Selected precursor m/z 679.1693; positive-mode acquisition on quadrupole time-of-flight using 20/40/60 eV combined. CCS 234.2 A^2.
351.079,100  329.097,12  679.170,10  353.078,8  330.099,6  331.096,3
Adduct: [2M+Na]+
Formula: C14H17FN2O4S
Rdbe: 7
